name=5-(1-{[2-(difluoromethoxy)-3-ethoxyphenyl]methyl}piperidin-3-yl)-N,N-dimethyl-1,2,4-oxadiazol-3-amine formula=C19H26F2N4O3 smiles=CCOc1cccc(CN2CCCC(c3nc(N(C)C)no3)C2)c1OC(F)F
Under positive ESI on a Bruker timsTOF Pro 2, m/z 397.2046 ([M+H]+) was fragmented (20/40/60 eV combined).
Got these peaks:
Intense (above 30% of base peak):
153.035 397.206 [C19H27F2N4O3+]
Moderate (5-30%):
173.041 [C8H7F2O2+] 227.131 125.040 [C7H6FO+] 284.146 [C15H20F2NO2+] 105.071 105.034 312.141
Faint (below 5%):
201.073 [C10H11F2O2+] 77.039 123.046 133.065 97.046
CCS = 195.9
